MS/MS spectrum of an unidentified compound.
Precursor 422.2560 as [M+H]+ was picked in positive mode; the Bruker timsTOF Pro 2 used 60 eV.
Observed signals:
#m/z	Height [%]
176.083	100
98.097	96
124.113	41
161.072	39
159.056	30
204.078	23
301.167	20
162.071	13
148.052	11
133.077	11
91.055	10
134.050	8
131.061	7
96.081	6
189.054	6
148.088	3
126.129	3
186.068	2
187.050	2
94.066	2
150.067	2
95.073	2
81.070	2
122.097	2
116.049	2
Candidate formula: C24H31N5O2. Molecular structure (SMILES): CC(C(=O)Nc1ccc2[nH]c(=O)[nH]c2c1)N1CCC(CN(C)Cc2ccccc2)CC1. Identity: 2-(4-{[benzyl(methyl)amino]methyl}piperidin-1-yl)-N-(2-oxo-2,3-dihydro-1H-1,3-benzodiazol-5-yl)propanamide.
